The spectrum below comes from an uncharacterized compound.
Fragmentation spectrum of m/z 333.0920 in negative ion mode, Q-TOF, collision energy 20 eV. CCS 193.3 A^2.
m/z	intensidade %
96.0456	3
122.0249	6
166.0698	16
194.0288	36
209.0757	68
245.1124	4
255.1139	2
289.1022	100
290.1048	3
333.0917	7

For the [M-H]- case the neutral comes to 333.0920 + 1.0073 = 334.0993 Da.
Accurate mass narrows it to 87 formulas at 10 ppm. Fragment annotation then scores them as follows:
C9H18N8O2S2 -0.4 ppm, 97%
C16H18N2O4S +1.6 ppm, 99%
C13H19FN2O5S -1.8 ppm, 98%
Spectrum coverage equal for C16H18N2O4S and C13H19FN2O5S. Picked C16H18N2O4S, +1.6 ppm, RDBE 9.
With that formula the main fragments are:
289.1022 C15H17N2O2S-, loss of carbon dioxide (CO2)
245.1124 C14H17N2S-, loss of C2O4
209.0757 C10H13N2OS-, loss of C6H4O3
166.0698 C9H12NS-, loss of C7H5NO4
122.0249 C6H4NO2-, loss of C10H13NO2S
Substructure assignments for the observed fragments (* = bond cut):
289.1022 *c1ccc(CNC(=O)c2sc(C3CCCC3)nc2C)o1
209.0757 *NC(=O)c1sc(C2CCCC2)nc1C
166.0698 *c1sc(C2CCCC2)nc1C
Our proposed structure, Cc1nc(C2CCCC2)sc1C(=O)NCc1ccc(C(=O)O)o1, matches the formula C16H18N2O4S.
